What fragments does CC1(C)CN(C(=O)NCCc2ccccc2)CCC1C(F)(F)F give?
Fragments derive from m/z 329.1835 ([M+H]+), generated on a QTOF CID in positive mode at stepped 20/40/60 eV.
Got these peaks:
mass/charge  rel. int.  label
79.0550  29
97.0457  27
105.0707  124
125.0769  61
132.0630  35  C6H8F2N+
142.1035  97  C8H13FN+
145.0832  33  C8H11F2+
152.0692  510  C6H9F3N+
162.1099  25  C8H14F2N+
166.0849  187  C7H11F3N+
182.1160  435  C8H15F3N+
208.0954  242  C9H13F3NO+
329.1847  1000  C17H24F3N2O+
